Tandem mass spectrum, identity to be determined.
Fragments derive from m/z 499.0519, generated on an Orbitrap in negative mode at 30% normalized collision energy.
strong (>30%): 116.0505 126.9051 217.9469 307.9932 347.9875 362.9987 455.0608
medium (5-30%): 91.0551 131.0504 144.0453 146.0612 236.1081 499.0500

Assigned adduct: [M-H]-. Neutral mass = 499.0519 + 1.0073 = 500.0592 Da.
The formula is C23H21IN2O3 (-1.0 ppm, RDBE 14).
Fragment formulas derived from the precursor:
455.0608 C22H20IN2O-, loss of carbon dioxide (CO2)
362.9987 C15H12IN2O-, loss of C8H8O2
347.9875 C15H11INO-, loss of C8H9NO2
236.1081 C16H14NO-, loss of C7H6INO2
217.9469 C6H5IN-, loss of C17H15NO3
144.0453 C9H6NO-, loss of C14H14INO2
126.9051 I-, loss of C23H20N2O3; iodide
116.0505 C8H6N-, loss of C15H14INO3
91.0551 C7H7-, loss of C16H13IN2O3
Which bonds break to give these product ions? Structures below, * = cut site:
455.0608 *c1cc(I)ccc1NC(=O)C(Cc1ccccc1)NCc1ccccc1
347.9875 *c1cc(I)ccc1NC(=O)C(*)Cc1ccccc1
236.1081 *C(=O)C(Cc1ccccc1)NCc1ccccc1
217.9469 *Nc1ccc(I)cc1*
These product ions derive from O=C(O)c1cc(I)ccc1NC(=O)C(Cc1ccccc1)NCc1ccccc1, molecular formula C23H21IN2O3.
